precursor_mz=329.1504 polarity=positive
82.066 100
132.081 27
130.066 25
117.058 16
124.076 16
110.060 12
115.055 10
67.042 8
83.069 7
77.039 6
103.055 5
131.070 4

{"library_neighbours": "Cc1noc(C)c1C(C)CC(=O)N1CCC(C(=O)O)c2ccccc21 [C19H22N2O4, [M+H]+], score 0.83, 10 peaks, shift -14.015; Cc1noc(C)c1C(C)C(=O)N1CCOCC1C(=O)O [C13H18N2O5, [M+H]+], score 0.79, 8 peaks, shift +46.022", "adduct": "[M+H]+", "formula": "C18H20N2O4", "diagnostic_ions": "77.039 = phenyl", "smiles": "Cc1noc(C)c1C(C)C(=O)N1CCC(C(=O)O)c2ccccc21", "instrument": "Bruker timsTOF Pro 2", "collision_energy": "60 eV", "ccs": "175.0"}
